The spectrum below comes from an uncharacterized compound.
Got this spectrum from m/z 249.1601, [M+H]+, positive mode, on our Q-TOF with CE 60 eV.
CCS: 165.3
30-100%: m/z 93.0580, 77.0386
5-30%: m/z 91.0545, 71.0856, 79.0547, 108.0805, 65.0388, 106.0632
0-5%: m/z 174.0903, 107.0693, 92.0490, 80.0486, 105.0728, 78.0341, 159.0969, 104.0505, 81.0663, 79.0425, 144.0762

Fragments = 108.0805 C7H10N+; 106.0632 C7H8N+; 93.0580 C6H7N+; 91.0545 C7H7+; 79.0547 C6H7+; 77.0386 C6H5+; 71.0856 C5H11+; 65.0388 C5H5+
Formula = C14H20N2O2
Smiles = CCC(C)(C)C(=O)Nc1ccc(C)c(C(N)=O)c1
Name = 5-(2,2-dimethylbutanamido)-2-methylbenzamide
